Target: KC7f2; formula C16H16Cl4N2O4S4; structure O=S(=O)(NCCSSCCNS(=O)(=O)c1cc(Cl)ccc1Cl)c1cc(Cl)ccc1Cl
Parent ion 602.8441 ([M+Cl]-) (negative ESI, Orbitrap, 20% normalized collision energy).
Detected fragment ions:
245.9456;71 (C8H5ClNO2S2-),
281.9216;100 (C8H6Cl2NO2S2-),
320.8846;71
